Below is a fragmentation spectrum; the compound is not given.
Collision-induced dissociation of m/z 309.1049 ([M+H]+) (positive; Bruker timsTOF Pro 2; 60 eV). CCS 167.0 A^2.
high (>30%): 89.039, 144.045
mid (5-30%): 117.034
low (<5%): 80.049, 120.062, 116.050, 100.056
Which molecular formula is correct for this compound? C15H14F2N2O3. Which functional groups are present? amide, alcohol, benzene ring, pyridine, pyrrolidine. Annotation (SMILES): O=C(c1cc2ccccc2c(=O)[nH]1)N1CC(F)(F)CC1CO. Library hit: 3-[4,4-difluoro-2-(hydroxymethyl)pyrrolidine-1-carbonyl]-1,2-dihydroisoquinolin-1-one.
